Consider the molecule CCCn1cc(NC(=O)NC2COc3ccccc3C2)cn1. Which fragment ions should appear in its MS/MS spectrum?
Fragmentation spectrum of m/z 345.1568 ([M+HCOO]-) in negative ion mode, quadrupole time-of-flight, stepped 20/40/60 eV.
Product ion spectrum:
107.0502,12% = C7H7O-
148.0768,15% = C9H10NO-
167.0938,17% = C7H11N4O-
256.1456,7% = C15H18N3O-
299.1511,100% = C16H19N4O2-
Ion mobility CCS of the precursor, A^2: 190.9
